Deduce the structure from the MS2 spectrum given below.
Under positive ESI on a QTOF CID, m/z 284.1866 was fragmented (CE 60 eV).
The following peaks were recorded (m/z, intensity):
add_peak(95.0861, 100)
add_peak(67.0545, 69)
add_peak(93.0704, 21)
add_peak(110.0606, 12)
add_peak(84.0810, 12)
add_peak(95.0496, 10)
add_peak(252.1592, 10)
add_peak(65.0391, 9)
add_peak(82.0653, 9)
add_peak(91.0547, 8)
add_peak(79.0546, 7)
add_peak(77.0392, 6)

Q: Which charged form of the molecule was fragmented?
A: [M+H]+
Q: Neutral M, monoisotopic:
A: 283.1784
Q: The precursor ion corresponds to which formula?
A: C15H26NO4+
Q: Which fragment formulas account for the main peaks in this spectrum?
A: 95.0861 C7H11+, 93.0704 C7H9+, 67.0545 C5H7+
Q: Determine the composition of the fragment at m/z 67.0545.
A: C5H7+
Q: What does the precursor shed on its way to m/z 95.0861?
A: C8H15NO4
Q: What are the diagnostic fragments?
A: 84.0810 = tetrahydropyridinium (piperidine type)
Q: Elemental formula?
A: C15H25NO4
Q: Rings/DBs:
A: 4
Q: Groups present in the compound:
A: carboxylic acid, amide, methoxy, piperidine
Q: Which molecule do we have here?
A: 1-[1-(2-methoxyethyl)cyclopentanecarbonyl]piperidine-4-carboxylic acid
Q: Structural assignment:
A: COCCC1(C(=O)N2CCC(C(=O)O)CC2)CCCC1
